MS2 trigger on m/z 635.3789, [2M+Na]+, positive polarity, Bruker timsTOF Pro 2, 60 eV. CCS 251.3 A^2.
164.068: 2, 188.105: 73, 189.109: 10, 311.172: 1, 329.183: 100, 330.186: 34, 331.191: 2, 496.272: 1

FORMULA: C17H26N2O3
SMILES: Cc1ccc(CN(CCO)C(=O)NC(C)C2CCOC2)cc1
